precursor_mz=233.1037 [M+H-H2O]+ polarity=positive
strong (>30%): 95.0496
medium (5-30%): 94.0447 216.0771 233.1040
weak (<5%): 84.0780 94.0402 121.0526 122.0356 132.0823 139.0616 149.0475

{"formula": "C11H14N4O3", "precursor_ion": "C11H13N4O2+", "fragments": "216.0771 C11H10N3O2+; 95.0496 C6H7O+; 94.0402 C4H4N3+", "rdbe": "7", "smiles": "Nc1nccnc1C(=O)NC1CCCC1C(=O)O", "instrument": "Bruker timsTOF Pro 2", "collision_energy": "20 eV", "ccs": "153.2"}
